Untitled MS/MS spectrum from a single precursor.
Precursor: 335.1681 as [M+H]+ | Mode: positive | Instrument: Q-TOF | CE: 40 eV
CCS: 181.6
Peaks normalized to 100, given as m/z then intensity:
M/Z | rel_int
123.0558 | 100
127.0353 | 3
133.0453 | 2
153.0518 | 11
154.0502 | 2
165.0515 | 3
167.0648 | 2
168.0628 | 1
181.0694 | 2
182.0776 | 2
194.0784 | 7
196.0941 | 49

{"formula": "C17H20F2N4O", "groups": "amide; tertiary amine; benzene ring; pyrrolidine; pyrazole; aryl fluoride", "smiles": "Cc1cc(C(=O)NC2CCN(C)C2c2ccc(F)c(F)c2)nn1C"}
